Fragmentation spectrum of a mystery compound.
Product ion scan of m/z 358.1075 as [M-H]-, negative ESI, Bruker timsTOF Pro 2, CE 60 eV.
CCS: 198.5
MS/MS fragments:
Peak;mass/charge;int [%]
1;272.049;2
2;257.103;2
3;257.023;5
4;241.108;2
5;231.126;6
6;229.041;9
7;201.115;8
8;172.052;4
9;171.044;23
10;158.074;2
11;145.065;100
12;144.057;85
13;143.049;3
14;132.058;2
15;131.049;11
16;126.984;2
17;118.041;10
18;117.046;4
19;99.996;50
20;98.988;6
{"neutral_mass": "359.1149", "precursor_ion": "C17H17ClN5O2-", "fragments": "231.126 C12H15N4O-; 201.115 C11H13N4-; 144.057 C8H6N3-; 99.996 C4H3ClN-; 98.988 C4H2ClN-", "formula": "C17H18ClN5O2", "groups": "amide; tertiary amine; benzene ring; morpholine; imidazole; aryl chloride", "smiles": "N(C(=O)c1cc(Cl)c[nH]1)c1ccc2nc(CN3CCOCC3)[nH]c2c1"}
